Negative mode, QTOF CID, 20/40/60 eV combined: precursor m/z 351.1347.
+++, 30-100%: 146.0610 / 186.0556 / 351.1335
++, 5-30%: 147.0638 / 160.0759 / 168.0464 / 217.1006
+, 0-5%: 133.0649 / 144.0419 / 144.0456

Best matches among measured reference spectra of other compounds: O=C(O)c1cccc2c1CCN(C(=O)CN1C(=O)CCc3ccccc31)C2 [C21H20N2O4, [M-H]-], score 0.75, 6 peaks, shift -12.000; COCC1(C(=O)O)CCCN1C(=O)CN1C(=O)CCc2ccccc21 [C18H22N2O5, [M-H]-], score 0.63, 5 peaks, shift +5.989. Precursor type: [M-H]-. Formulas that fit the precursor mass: C20H20N2O4 (-0.9 ppm), C17H30Cl2OS (+7.2 ppm), C13H20ClF3N6 (+8.4 ppm); 76 CHNOPSFCl formulas within 10 ppm. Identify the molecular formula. C20H20N2O4. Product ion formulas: 186.0556 C11H8NO2-, 168.0464 C11H6NO-, 160.0759 C10H10NO-, 146.0610 C9H8NO-, 144.0456 C9H6NO-, 133.0649 C9H9O-. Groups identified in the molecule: carboxylic acid, amide, lactam, benzene ring. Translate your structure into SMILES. CN(Cc1ccc(C(=O)O)cc1)C(=O)CN1C(=O)CCc2ccccc21.
